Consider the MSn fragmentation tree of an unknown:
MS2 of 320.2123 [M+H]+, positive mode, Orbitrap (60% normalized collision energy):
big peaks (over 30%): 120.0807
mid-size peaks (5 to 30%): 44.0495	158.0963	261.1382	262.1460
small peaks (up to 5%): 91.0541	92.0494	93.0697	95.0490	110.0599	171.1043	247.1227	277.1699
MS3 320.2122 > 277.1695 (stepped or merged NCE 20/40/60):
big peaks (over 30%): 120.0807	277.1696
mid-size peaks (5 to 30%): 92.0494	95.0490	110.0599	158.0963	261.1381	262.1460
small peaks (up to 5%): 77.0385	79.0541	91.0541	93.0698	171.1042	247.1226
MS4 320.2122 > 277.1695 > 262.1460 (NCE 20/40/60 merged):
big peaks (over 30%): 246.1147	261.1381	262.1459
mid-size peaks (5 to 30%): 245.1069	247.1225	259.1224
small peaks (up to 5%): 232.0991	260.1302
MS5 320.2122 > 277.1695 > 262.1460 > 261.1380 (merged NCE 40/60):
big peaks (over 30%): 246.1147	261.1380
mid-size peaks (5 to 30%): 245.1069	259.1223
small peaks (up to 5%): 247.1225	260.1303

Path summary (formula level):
C21H26N3+ -(C2H5N)-> C19H21N2+ -(CH3)-> C18H18N2+ -(H)-> C18H17N2+
Formula: C21H25N3. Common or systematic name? Dimebolin. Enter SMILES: CN1CCc2c(c3cc(C)ccc3n2CCc2ccc(C)nc2)C1.
